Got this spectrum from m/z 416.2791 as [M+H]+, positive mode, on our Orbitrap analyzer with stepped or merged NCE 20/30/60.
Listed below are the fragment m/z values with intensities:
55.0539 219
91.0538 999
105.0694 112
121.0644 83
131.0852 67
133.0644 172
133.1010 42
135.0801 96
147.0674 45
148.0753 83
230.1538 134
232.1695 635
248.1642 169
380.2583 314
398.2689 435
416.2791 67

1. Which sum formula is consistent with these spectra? C25H37NO4
2. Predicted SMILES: C(O)c1cc(C(O)CNCCCCCCOCCCCc2ccccc2)ccc1O
3. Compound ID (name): salmeterol
